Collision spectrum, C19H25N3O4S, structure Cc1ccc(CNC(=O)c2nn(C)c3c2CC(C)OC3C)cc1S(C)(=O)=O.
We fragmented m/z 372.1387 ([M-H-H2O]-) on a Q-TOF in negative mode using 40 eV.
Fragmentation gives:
83.025 / 9
83.028 / 8
141.045 / 8
141.048 / 7
145.040 / 54 = C8H5N2O-
147.055 / 7 = C8H7N2O-
172.051 / 10 = C9H6N3O-
175.087 / 100 = C10H11N2O-
306.122 / 9
Ion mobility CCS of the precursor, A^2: 190.0
